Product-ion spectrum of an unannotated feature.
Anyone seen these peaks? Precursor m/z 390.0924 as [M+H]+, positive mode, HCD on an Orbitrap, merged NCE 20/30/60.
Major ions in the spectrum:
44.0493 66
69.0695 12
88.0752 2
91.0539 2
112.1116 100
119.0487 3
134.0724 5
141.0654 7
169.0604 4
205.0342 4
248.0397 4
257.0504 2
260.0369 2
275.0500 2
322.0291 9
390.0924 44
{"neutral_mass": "389.0852", "precursor_ion": "C16H25INO2+", "fragments": "322.0291 C11H17INO2+, 134.0724 C9H10O+, 119.0487 C8H7O+, 112.1116 C7H14N+, 69.0695 C5H9+, 44.0493 C2H6N+", "formula": "C16H24INO2", "rdbe": "5", "groups": "secondary amine; benzene ring", "smiles": "Cc1ccc(OCCOCCNC2CCCC2)c(I)c1", "name": "N-cyclopentyl-N-{2-[2-(2-iodo-4-methylphenoxy)ethoxy]ethyl}amine"}
